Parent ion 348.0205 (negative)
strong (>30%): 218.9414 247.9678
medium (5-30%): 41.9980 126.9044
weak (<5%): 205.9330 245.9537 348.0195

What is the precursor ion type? [M-H]-. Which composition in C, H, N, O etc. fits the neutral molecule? C11H16IN3O2. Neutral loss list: C5H8O2 (a Boc group, as isobutene + CO2) to 247.9678. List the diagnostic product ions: 126.9044 = iodide; 41.9980 = cyanate. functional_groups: carbamate, imidazole. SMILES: CC(C)(C)OC(=O)N1CCc2nc(I)[nH]c2C1. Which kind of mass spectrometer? Orbitrap ID-X. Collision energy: NCE 45%.
